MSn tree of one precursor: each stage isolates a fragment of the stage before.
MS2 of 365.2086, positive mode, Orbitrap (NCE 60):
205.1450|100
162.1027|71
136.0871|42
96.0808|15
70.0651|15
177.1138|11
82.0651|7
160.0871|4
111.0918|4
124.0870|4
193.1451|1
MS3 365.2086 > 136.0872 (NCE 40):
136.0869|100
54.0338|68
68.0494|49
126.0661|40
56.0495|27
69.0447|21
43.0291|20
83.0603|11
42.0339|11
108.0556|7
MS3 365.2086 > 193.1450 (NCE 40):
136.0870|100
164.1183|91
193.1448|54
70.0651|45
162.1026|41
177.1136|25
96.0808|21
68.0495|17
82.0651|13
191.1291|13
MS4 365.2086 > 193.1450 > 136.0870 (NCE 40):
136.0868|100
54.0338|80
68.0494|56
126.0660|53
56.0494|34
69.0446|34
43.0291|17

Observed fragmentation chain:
C20H25N6O+ -(C13H15N3O)-> C7H10N3+
C20H25N6O+ -(C10H8N2O)-> C10H17N4+ -(C3H7N)-> C7H10N3+
ADDUCT: [M+H]+
FORMULA: C20H24N6O
SMILES: C1C(c2n[nH]c(C3CC3)n2)CCCN1CCc1nc(-c2ccccc2)no1
NAME: 3-(5-cyclopropyl-1H-1,2,4-triazol-3-yl)-1-[2-(3-phenyl-1,2,4-oxadiazol-5-yl)ethyl]piperidine
